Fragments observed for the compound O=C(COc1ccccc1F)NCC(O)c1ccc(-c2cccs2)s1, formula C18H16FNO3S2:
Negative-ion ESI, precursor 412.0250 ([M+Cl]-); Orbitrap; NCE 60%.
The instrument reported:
93.0139 / 37 | 113.0202 / 100 | 158.0351 / 3 | 184.0143 / 5 | 230.0559 / 11
